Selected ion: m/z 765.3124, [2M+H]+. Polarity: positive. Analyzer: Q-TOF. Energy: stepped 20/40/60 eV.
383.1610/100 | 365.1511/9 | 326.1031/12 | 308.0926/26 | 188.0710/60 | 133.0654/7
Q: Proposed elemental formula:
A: C21H22N2O5
Q: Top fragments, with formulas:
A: 383.1610 C21H23N2O5+; 308.0926 C18H14NO4+; 188.0710 C11H10NO2+
Q: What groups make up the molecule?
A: amide; alcohol; methoxy; benzene ring
Q: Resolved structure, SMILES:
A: COc1ccc(-c2cnc(COc3cccc(C(=O)NCC(C)O)c3)o2)cc1
